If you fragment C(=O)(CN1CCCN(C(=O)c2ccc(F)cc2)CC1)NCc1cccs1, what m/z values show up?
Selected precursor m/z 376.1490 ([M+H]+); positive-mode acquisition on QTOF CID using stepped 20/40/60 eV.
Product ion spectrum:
  123.025/100 C7H4FO+
  192.083/82 C11H11FNO+
  376.150/74 C19H23FN3O2S+
  97.011/72 C5H5S+
  235.125/36 C13H16FN2O+
  95.029/22 C6H4F+
  180.083/21 C10H11FNO+
  113.108/12 C6H13N2+
  278.131/6 C14H17FN3O2+
  99.007/3
  292.145/3
  75.023/2 C6H3+
CCS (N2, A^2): 192.8
